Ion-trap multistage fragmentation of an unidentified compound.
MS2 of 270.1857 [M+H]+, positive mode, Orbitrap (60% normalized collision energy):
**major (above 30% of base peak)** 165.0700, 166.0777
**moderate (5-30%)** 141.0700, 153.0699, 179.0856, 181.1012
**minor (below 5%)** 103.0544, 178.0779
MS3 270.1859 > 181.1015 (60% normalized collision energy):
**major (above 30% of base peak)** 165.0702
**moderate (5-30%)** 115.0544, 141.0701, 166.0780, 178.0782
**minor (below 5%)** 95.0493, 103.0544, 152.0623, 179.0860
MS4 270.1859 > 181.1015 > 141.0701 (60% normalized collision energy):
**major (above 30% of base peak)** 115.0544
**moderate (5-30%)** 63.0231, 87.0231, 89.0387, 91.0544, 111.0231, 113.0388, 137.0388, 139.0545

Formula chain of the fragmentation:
C18H24NO+ -(C4H11NO)-> C14H13+ -(C3H4)-> C11H9+
formula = C18H23NO
class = Diphenylmethanes
name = Lopac-O-3752
smiles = Cc1ccccc1C(OCCN(C)C)c1ccccc1
